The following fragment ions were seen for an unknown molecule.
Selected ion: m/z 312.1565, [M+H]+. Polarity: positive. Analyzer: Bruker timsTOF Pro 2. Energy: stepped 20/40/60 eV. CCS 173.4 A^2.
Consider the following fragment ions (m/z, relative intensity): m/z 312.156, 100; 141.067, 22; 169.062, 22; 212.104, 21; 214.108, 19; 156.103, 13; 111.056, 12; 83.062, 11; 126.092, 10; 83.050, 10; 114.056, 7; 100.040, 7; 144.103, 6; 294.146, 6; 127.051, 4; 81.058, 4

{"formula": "C14H21N3O5", "rdbe": "6", "groups": "amide; morpholine", "smiles": "C(OCC(=O)N1CCOC2COCCC21)c1nc(CC)no1"}
